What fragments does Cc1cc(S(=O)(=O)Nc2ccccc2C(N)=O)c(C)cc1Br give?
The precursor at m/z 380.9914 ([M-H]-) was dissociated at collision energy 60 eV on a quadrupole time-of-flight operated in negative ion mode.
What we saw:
78.920 (100) "Br-"
117.045 (35) "C7H5N2-"
91.044 (20) "C6H5N-"
92.051 (15) "C6H6N-"
132.032 (5)
228.934 (3) "C8H6BrOS-"
CCS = 175.6
